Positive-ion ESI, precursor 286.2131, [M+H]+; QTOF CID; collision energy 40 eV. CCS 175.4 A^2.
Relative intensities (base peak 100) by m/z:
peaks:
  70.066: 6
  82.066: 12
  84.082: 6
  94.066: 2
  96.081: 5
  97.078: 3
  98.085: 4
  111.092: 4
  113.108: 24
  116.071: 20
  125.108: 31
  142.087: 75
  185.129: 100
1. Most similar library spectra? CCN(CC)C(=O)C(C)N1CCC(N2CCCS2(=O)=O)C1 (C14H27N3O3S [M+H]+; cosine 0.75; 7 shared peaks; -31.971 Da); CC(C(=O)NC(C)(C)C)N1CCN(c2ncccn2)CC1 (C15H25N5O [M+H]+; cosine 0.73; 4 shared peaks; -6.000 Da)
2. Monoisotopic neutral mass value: 285.2052
3. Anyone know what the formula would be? C14H27N3O3
4. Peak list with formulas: 185.129 C9H17N2O2+, 142.087 C7H12NO2+, 125.108 C7H13N2+
5. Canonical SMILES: C(C)(C(=O)NC(C)(C)C)N1CCN(C(=O)COC)CC1
6. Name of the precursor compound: N-tert-butyl-2-[4-(2-methoxyacetyl)piperazin-1-yl]propanamide
